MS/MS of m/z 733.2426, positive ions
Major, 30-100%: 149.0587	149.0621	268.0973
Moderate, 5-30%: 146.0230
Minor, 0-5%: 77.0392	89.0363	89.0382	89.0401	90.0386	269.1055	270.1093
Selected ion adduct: [2M+H]+
Which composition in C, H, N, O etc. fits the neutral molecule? C18H17F3N2O3
Interpreted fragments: 268.0973 C16H14NO3+, 149.0587 C9H9O2+
Substructures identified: amide; methoxy; benzene ring; trifluoromethyl
Deduced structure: COCc1ccc(C(=O)Nc2ccccc2C(=O)NCC(F)(F)F)cc1
Instrument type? Bruker timsTOF Pro 2
Collision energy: 60 eV
CCS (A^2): 237.3
